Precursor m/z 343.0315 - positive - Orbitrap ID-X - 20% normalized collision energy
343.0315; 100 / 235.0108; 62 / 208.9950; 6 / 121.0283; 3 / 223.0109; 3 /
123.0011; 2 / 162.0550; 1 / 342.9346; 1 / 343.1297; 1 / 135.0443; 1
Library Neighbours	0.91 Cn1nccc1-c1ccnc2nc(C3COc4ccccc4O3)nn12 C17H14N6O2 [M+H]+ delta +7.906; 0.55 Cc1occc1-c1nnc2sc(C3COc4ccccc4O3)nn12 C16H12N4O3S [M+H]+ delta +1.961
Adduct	[M+H]+
Neutral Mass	342.0245
Formula	C15H10N4O2S2
Smiles	c1csc(-c2nn3c(C4COc5ccccc5O4)nnc3s2)c1
